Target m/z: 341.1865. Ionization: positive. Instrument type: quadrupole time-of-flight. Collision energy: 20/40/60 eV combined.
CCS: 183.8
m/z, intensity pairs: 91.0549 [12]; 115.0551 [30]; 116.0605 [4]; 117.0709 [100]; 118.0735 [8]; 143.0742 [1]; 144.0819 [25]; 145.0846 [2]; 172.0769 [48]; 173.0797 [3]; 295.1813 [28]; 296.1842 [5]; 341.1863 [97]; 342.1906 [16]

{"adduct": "[M+H]+", "candidate_formulas": "C12H26ClFN6O2 (+0.7 ppm), C14H30Cl2N4O (-1.3 ppm), C20H24N2O3 (+1.6 ppm), C13H29N2O6P (+8.5 ppm); 42 CHNOPSFCl formulas within 10 ppm", "formula": "C20H24N2O3", "neutral_losses": "CH2O2 (formic acid (or H2O + CO)) to 295.1813", "rdbe": "10", "smiles": "Cc1ccc(-c2nc(CN3C(C(=O)O)CC4CCCCC43)co2)cc1", "name": "1-{[2-(4-methylphenyl)-1,3-oxazol-4-yl]methyl}-octahydro-1H-indole-2-carboxylic acid"}
